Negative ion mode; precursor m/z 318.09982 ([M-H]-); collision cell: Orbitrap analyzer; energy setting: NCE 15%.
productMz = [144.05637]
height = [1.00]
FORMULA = C17H13N5O2
FRAGMENTS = 144.05637 C8H6N3-
RDBE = 14
CLASS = Organoheterocyclic compounds > Diazanaphthalenes > Naphthyridines
SMILES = Cc1nc2ccc(NC(=O)Nc3ccnc4cccnc34)cc2o1
